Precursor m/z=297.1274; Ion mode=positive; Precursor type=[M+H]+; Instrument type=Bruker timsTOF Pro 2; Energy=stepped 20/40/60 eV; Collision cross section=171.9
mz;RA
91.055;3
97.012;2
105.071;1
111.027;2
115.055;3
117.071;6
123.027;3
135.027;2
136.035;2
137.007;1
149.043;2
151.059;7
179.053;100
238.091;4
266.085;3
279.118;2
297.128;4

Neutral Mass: 296.1195
Precursor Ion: C14H21N2O3S+
Fragments: 238.091 C12H16NO2S+; 179.053 C10H11OS+; 151.059 C9H11S+
Formula: C14H20N2O3S
Rdbe: 6
Groups: amide, alcohol, thiophene
Smiles: CNC(=O)C(O)CNC(=O)c1csc2c1CCC(C)C2
Name: 2-hydroxy-N-methyl-3-[(6-methyl-4,5,6,7-tetrahydro-1-benzothiophen-3-yl)formamido]propanamide
